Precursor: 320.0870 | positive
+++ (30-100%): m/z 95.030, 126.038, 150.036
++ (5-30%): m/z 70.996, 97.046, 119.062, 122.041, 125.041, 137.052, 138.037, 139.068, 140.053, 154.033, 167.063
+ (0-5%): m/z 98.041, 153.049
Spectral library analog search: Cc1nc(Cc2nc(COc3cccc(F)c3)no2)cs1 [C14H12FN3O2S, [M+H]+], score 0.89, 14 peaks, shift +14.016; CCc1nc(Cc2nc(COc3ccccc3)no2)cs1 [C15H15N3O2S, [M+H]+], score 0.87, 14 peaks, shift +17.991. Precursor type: [M+H]+. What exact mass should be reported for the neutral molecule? 319.0791. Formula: C15H14FN3O2S. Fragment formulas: 125.041 C7H6FO+, 97.046 C6H6F+, 95.030 C6H4F+. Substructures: benzene ring, thiazole, aryl fluoride. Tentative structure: CCc1nc(Cc2nc(COc3cccc(F)c3)no2)cs1. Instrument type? Bruker timsTOF Pro 2. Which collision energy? 40 eV. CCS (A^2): 167.6.
